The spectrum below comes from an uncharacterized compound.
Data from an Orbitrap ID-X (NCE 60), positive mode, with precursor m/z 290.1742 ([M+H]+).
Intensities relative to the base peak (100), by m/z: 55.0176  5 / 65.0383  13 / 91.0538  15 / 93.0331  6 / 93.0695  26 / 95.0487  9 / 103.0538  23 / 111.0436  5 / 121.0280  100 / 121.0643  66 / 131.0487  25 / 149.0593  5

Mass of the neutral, [M+H]+ basis: 290.1742 - 1.0073 = 289.1669 Da
5 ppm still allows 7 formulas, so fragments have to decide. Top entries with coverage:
C11H24N5O2P +0.6 ppm, 48%
C7H21F2N7O3 -1.6 ppm, 22%
C10H20FN7O2 +2.3 ppm, 48%
C17H23NO3 -3.0 ppm, 100%
The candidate C17H23NO3 wins on explained fragment intensity; error -3.0 ppm, RDBE 7.
Identify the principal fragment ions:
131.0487 C9H7O+, loss of C8H17NO2
121.0643 C8H9O+, loss of C9H15NO2
121.0280 C7H5O2+, loss of C10H19NO
103.0538 C8H7+, loss of C9H17NO3
95.0487 C6H7O+, loss of C11H17NO2
93.0695 C7H9+, loss of C10H15NO3
93.0331 C6H5O+, loss of C11H19NO2
91.0538 C7H7+, loss of C10H17NO3
65.0383 C5H5+, loss of C12H19NO3
Fragment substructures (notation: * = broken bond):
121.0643 *c1ccccc1OCC
121.0280 *Oc1ccccc1C(*)=O
93.0331 *Oc1ccccc1*
We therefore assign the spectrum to CCOc1ccccc1C(=O)N1CCOC2CCCCC21, a compound of formula C17H23NO3.
